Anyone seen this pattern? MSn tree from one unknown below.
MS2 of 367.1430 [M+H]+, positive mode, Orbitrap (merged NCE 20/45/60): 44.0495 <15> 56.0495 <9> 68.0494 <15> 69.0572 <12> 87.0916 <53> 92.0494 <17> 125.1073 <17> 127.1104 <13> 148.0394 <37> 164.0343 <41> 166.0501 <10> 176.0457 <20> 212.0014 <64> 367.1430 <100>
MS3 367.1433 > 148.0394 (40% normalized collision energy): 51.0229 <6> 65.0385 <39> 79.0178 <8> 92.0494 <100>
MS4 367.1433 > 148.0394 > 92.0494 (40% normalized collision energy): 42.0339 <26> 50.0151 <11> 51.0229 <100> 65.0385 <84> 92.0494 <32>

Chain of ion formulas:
C16H23N4O4S+ -(C8H17N3O2S)-> C8H6NO2+ -(C2O2)-> C6H6N+
FORMULA: C16H22N4O4S
SMILES: Cn1c(=O)oc2cc(S(=O)(=O)N3CCC(N4CCNCC4)C3)ccc21
